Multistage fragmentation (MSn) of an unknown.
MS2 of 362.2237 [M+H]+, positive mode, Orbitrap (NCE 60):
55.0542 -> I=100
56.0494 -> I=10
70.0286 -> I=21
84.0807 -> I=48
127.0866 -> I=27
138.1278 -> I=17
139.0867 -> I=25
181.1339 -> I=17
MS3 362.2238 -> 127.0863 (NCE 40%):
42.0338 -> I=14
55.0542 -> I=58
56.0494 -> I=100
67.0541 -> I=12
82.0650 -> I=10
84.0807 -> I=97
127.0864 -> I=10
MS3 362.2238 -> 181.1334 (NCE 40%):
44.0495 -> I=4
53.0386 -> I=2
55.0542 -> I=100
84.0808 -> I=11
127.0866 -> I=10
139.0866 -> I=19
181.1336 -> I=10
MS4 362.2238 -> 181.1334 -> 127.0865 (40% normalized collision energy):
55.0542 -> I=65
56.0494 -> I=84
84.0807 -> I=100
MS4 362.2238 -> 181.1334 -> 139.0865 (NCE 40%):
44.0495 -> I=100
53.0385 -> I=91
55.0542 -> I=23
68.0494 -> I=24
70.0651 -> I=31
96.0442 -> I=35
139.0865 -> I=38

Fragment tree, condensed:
C20H29FN3O2+ -(C14H18FNO)-> C6H11N2O+
C20H29FN3O2+ -(C10H12FNO)-> C10H17N2O+ -(C4H6)-> C6H11N2O+
C20H29FN3O2+ -(C10H12FNO)-> C10H17N2O+ -(C3H6)-> C7H11N2O+
Molecular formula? C20H28FN3O2. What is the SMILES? O=C(NC1CCN(CC2CC2)CC1)N1CCOC(c2cccc(F)c2)C1.
